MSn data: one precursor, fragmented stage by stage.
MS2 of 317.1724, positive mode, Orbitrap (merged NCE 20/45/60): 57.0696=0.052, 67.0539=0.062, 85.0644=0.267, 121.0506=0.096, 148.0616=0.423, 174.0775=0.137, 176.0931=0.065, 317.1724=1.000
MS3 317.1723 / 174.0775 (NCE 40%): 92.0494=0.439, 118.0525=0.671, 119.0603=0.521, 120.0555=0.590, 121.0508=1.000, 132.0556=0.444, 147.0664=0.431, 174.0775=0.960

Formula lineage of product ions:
C15H21N6O2+, minus C7H13NO2 gives C8H8N5+
adduct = [M+H]+
formula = C15H20N6O2
smiles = CN(C(=O)C1CCCCO1)C1CN(c2ccc3nncn3n2)C1
